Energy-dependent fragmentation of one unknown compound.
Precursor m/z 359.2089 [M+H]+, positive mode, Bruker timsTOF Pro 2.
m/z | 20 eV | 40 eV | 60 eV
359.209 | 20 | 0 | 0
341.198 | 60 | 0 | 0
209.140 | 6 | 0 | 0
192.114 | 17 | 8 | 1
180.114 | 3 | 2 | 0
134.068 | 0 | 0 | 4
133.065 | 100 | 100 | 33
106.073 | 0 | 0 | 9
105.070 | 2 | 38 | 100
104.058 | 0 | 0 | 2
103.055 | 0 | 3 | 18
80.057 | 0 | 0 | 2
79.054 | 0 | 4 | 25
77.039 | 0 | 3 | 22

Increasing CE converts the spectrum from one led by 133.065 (C9H9O+) to one led by 105.070 (C8H9+).
Fragments	341.198 C19H25N4O2+, 192.114 C10H14N3O+, 133.065 C9H9O+, 105.070 C8H9+, 103.055 C8H7+, 79.054 C6H7+, 77.039 C6H5+
Formula	C19H26N4O3
Smiles	Cc1cc(C)cc(C(=O)NCC2CC(c3nn(C)c(=O)n3C)CC2O)c1
